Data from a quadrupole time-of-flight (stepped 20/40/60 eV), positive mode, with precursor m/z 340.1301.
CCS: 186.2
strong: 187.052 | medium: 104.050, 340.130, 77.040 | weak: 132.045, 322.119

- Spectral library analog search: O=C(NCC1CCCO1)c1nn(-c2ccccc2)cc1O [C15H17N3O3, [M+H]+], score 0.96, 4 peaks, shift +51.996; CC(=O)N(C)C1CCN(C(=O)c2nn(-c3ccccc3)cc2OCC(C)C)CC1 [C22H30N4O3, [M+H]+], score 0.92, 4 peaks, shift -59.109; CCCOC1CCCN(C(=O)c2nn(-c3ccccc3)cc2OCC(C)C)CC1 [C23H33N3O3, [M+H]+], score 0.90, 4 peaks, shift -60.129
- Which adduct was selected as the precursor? [M+H]+
- Possible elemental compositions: C18H17N3O4 (+2.7 ppm), C10H22ClN7O2S (-4.7 ppm), C7H18F4N7O2P (+9.6 ppm); 61 CHNOPSFCl formulas within 10 ppm
- Which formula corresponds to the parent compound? C18H17N3O4
- To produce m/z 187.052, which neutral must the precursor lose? C8H11NO2
- Structural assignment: c1(OC)cc(NC(=O)c2nn(-c3ccccc3)cc2O)ccc1OC
- Name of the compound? N-(3,4-dimethoxyphenyl)-4-hydroxy-1-phenyl-1H-pyrazole-3-carboxamide
